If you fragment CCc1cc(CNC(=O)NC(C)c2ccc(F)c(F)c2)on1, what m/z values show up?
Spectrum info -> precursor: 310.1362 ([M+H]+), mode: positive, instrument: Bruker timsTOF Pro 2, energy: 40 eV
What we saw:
72.044=79 | 82.028=45 | 91.054=65 | 101.039=178 | 110.060=117 | 115.036=34 | 121.045=180 | 125.035=23 | 127.087=39 | 129.045=22 | 141.051=1000
Ion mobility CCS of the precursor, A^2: 170.8
